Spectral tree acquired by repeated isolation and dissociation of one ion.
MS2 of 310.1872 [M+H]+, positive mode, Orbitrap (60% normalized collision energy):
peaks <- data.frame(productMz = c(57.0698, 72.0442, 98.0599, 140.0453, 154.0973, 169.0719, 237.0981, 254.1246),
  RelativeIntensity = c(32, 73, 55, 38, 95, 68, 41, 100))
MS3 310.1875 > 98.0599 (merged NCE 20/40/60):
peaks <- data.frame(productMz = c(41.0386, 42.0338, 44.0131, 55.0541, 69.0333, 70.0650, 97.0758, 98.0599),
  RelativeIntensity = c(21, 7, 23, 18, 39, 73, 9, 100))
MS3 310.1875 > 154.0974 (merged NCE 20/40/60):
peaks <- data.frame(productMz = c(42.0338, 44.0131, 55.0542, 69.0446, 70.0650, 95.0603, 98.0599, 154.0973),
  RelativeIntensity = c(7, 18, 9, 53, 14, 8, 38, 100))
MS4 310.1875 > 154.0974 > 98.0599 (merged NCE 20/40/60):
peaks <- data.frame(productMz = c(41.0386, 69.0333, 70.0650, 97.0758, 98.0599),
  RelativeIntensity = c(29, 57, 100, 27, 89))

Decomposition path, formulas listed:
C14H24N5O3+ -(C9H16N4O2)-> C5H8NO+
{"formula": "C14H23N5O3", "name": "N-tert-butyl-1-(4,6-dimethoxy-1,3,5-triazin-2-yl)pyrrolidine-3-carboxamide", "smiles": "COc1nc(OC)nc(N2CCC(C(=O)NC(C)(C)C)C2)n1"}
